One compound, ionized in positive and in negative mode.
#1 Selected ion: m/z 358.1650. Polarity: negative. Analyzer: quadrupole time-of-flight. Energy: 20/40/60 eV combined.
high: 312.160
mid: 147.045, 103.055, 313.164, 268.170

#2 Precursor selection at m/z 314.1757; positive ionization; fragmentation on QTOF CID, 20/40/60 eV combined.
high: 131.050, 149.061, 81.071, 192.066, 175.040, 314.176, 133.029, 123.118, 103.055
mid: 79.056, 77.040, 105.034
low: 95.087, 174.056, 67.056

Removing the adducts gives 313.1668 from 358.1650 as [M+HCOO]-; 313.1684 from 314.1757 as [M+H]+.
{"formula": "C19H23NO3", "fragments": "from the [M+H]+ precursor, 192.066 C10H10NO3+, 175.040 C10H7O3+, 149.061 C9H9O2+, 131.050 C9H7O+, 81.071 C6H9+", "smiles": "CC(NC(=O)CC1OC(=O)c2ccccc21)C1CC2CCC1C2"}
